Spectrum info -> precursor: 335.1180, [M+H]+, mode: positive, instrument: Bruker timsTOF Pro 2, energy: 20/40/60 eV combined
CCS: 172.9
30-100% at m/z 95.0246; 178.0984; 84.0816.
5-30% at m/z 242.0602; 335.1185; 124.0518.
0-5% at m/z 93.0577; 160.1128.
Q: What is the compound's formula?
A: C15H18N4O3S
Q: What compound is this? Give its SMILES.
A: O=C(c1cc[nH]n1)N1CCCC(S(=O)(=O)Nc2ccccc2)C1
